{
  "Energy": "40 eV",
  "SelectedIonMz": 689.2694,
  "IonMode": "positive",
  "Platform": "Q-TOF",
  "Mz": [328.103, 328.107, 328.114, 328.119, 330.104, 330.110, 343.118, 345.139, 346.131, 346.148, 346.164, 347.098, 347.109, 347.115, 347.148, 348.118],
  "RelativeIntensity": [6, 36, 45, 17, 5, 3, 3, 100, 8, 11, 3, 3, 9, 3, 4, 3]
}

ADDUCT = [2M+H]+
FORMULA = C17H20N4O2S
